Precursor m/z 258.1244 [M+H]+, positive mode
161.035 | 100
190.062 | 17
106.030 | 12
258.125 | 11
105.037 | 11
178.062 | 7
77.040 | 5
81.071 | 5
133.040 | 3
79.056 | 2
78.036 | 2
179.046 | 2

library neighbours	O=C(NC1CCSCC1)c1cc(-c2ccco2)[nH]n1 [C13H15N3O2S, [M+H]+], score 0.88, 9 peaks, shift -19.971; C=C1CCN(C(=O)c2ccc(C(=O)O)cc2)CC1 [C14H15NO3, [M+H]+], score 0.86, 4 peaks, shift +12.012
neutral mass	257.1164
formula	C14H15N3O2
smiles	n1[nH]c(-c2ccco2)cc1C(=O)N1CCC2CC2C1
instrument	Bruker timsTOF Pro 2
collision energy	20/40/60 eV combined
ccs	158.0
